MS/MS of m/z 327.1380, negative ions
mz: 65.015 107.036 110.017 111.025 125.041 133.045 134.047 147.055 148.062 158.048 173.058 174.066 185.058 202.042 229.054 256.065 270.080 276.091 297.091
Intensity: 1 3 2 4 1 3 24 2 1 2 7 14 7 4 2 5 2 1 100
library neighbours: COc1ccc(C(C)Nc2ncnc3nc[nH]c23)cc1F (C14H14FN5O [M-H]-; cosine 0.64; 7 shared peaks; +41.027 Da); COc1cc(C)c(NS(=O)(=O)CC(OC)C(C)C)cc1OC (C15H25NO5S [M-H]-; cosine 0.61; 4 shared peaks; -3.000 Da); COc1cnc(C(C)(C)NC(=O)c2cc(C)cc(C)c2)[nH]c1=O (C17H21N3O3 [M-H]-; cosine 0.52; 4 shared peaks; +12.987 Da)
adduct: [M-H]-
formula: C16H17FN6O
smiles: COc1ccc(C(C)Nc2ncnc(-n3cccn3)c2N)cc1F
instrument: Bruker timsTOF Pro 2
collision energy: 40 eV
ccs: 181.5
